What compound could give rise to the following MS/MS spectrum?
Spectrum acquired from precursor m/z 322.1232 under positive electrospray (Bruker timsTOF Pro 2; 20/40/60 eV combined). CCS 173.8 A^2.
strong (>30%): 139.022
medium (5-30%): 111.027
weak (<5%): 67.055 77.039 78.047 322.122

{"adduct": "[M+H]+", "formula": "C15H19N3O3S", "name": "2-[(2R,4S)-1-(2,5-dimethylthiophene-3-carbonyl)-4-methoxypyrrolidin-2-yl]-5-methyl-1,3,4-oxadiazole", "smiles": "COC1CC(c2nnc(C)o2)N(C(=O)c2cc(C)sc2C)C1"}
